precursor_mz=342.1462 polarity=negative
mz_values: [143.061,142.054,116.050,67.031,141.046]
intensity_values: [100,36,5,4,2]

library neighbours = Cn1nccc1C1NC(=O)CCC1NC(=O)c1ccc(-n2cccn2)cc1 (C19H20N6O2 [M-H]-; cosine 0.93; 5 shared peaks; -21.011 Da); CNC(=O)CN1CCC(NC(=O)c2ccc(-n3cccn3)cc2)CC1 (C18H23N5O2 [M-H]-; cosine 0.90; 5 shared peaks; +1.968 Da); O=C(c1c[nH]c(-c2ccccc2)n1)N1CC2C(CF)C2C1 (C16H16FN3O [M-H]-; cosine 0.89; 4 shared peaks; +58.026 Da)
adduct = [M-H]-
neutral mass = 343.1532
candidate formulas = C18H21N3O4 (+0.8 ppm), C14H25F3NO3P (+3.1 ppm), C13H22ClN7O2 (+3.3 ppm), C13H19F2N7O2 (-9.8 ppm); 52 CHNOPSFCl formulas within 10 ppm
formula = C18H21N3O4
fragments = 143.061 C9H7N2-; 142.054 C9H6N2-; 116.050 C8H6N-; 67.031 C3H3N2-
smiles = O=C(O)CCN(C(=O)c1ccc(-n2cccn2)cc1)C1CCOCC1
instrument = Bruker timsTOF Pro 2
collision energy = 60 eV
ccs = 190.0
